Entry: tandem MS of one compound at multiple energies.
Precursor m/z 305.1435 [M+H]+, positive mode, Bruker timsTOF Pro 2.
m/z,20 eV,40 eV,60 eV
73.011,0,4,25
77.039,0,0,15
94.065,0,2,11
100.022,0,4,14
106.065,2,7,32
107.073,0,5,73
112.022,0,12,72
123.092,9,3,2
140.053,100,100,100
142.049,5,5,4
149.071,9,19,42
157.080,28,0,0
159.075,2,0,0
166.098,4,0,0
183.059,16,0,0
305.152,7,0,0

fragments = 183.059 C8H11N2OS+, 157.080 C7H13N2S+, 149.071 C8H9N2O+, 140.053 C7H10NS+, 112.022 C5H6NS+, 107.073 C7H9N+, 106.065 C7H8N+, 100.022 C4H6NS+
formula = C15H20N4OS
smiles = CCC(NC(=O)NCc1ccc(C)nc1)c1nc(C)cs1
name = 3-[1-(4-methyl-1,3-thiazol-2-yl)propyl]-1-[(6-methylpyridin-3-yl)methyl]urea
